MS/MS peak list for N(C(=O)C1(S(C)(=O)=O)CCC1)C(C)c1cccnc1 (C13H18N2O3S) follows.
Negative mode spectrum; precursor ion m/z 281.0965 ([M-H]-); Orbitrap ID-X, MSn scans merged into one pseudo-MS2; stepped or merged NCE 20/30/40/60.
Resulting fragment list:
63.9624 67
77.9781 4
78.9858 100
133.0322 42
147.0558 2
281.0958 8
